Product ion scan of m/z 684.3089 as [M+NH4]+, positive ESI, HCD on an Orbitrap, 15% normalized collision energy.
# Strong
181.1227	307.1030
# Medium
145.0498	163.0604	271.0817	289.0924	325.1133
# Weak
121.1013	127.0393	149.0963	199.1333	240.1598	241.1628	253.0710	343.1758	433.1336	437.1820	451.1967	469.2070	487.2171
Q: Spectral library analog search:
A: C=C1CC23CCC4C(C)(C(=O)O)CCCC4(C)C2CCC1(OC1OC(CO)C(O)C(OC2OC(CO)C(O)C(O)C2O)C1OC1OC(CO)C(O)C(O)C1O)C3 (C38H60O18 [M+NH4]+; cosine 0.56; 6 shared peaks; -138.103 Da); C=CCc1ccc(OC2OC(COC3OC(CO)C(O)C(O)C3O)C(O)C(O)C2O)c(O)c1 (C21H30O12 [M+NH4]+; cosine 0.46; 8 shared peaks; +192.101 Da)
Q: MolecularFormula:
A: C29H46O17
Q: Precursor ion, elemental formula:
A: C29H50NO17+
Q: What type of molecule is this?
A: Lipids and lipid-like molecules / Saccharolipids
Q: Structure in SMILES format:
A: C=CC(C)(CCC=C(C)C(=O)OC)OC1OC(COC(=O)CC(C)(O)CC(=O)O)C(OC2OC(CO)C(O)C(O)C2O)C(O)C1O
